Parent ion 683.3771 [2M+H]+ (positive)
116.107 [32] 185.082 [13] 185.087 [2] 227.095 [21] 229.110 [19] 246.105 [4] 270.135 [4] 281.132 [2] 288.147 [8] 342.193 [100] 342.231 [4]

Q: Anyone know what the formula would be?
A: C18H23N5O2
Q: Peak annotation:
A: 342.193 C18H24N5O2+, 288.147 C14H18N5O2+, 270.135 C14H16N5O+, 185.082 C10H9N4+, 116.107 C6H14NO+
Q: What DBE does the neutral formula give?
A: 10
Q: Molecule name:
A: 6-[3-(2-ethylmorpholin-4-yl)-3-oxopropyl]-5,7-dimethylpyrazolo[1,5-a]pyrimidine-3-carbonitrile
Q: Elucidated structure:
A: c1nn2c(C)c(CCC(=O)N3CCOC(CC)C3)c(C)nc2c1C#N
Q: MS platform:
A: Bruker timsTOF Pro 2
Q: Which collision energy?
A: 60 eV
Q: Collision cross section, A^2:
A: 249.2
